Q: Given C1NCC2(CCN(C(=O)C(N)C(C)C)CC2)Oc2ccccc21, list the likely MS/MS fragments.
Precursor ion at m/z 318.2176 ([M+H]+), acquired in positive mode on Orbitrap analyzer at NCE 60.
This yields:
{"Mz": [55.054, 57.057, 72.080, 79.054, 82.065, 84.080, 96.080, 98.096, 107.049, 113.107, 188.107],
 "i": [41, 3, 100, 5, 13, 9, 83, 11, 30, 3, 3],
 "ann": ["C4H7+", "C3H7N+", "C4H10N+", "C6H7+", "C5H8N+", "C5H10N+", "C6H10N+", "C6H12N+", "C7H7O+", "C6H13N2+", "C12H14NO+"]}
